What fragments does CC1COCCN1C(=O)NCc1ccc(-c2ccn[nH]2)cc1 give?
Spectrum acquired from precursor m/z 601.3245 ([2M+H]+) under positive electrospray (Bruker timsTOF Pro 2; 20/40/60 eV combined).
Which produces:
  145.073		13
  145.075		30 = C9H9N2+
  157.074		14
  175.124		5 = C11H15N2+
  200.082		9 = C11H10N3O+
  301.166		100 = C16H21N4O2+
